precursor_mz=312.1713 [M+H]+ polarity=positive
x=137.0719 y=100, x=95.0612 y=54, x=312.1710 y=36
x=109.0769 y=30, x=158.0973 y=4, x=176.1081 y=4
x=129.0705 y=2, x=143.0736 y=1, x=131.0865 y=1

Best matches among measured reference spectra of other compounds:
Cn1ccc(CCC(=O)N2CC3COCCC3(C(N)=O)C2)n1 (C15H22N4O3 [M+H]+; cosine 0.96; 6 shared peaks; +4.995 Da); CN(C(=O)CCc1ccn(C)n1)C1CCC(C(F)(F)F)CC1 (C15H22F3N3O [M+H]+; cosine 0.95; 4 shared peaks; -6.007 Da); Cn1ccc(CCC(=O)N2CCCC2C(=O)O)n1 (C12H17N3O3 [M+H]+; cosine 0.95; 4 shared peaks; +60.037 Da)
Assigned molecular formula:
C18H21N3O2
Can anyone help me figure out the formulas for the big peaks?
176.1081 C11H14NO+, 158.0973 C11H12N+, 137.0719 C7H9N2O+, 109.0769 C6H9N2+, 95.0612 C5H7N2+
Annotated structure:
c1cccc2c1C1(CCN(C(=O)CCc3ccn(C)n3)C1)OC2
Instrument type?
Bruker timsTOF Pro 2
CE:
stepped 20/40/60 eV
Collision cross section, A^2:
177.2
